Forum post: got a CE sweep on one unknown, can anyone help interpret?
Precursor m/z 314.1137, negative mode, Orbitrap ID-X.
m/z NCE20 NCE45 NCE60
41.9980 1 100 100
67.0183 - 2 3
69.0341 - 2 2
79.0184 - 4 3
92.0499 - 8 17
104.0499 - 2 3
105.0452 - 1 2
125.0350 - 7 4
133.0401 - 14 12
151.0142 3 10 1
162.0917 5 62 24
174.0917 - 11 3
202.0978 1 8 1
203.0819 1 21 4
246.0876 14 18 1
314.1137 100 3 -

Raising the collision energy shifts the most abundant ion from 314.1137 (C16H16N3O4-) to 41.9980 (CNO-).
Which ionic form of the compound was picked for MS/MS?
[M-H]-
Assign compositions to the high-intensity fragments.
246.0876 C12H12N3O3-, 203.0819 C11H11N2O2-, 174.0917 C11H12NO-, 162.0917 C10H12NO-, 133.0401 C7H5N2O-, 92.0499 C6H6N-, 41.9980 CNO-
Give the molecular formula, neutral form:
C16H17N3O4
Identify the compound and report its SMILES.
CCCC(=O)Nc1ccc(C(=O)NNC(=O)c2ccco2)cc1
